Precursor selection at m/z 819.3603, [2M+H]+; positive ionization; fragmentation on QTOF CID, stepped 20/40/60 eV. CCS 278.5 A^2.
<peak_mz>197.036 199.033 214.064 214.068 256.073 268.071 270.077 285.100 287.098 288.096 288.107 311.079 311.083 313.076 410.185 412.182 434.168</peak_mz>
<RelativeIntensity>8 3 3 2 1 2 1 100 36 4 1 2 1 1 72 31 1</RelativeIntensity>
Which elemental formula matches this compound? C20H28ClN3O4
Deduced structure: N(CCc1cc(Cl)c2c(c1)OCCO2)C(=O)CCNC(=O)NC1CCCCC1
